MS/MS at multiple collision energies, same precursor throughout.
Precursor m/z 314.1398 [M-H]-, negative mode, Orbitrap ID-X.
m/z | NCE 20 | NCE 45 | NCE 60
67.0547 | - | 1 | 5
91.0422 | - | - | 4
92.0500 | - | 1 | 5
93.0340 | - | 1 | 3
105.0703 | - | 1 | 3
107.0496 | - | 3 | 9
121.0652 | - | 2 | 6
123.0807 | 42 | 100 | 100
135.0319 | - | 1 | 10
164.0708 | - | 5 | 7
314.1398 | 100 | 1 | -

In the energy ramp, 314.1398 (C18H20NO4-) starts as the base peak and 123.0807 (C8H11O-) ends as it.
- Determine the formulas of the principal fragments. 135.0319 C7H5NO2-, 123.0807 C8H11O-
- What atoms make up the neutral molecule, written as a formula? C18H21NO4
- Identify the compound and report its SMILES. CCOC(=O)c1ccc(NC(=O)CCc2ccc(CC)o2)cc1
